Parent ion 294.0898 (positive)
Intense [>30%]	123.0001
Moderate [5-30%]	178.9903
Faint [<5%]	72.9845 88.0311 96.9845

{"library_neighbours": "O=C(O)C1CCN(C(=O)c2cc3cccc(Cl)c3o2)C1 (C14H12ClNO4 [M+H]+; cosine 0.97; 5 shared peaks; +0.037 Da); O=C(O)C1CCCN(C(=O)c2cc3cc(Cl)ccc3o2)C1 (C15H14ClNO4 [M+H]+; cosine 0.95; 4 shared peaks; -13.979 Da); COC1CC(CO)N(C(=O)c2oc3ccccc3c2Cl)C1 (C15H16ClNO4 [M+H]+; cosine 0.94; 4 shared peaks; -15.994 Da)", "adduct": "[M+H]+", "candidate_formulas": "C15H16ClNO3 (+2.2 ppm), C11H14F3N3OS (+5.3 ppm), C10H16FN3O4S (-6.9 ppm); 42 CHNOPSFCl formulas within 10 ppm", "formula": "C15H16ClNO3", "precursor_ion": "C15H17ClNO3+", "fragments": "178.9903 C9H4ClO2+; 123.0001 C7H4Cl+", "rdbe": "8", "smiles": "CC1(C)CN(C(=O)c2oc3ccccc3c2Cl)CC1O", "instrument": "Bruker timsTOF Pro 2", "collision_energy": "60 eV", "ccs": "164.0"}
